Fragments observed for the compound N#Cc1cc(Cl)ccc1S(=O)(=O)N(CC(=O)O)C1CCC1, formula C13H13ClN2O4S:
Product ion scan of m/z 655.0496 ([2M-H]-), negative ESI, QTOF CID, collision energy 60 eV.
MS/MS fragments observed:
strong (over 30%): 135.996
medium (5 to 30%): 151.991 199.958
weak (up to 5%): 150.011
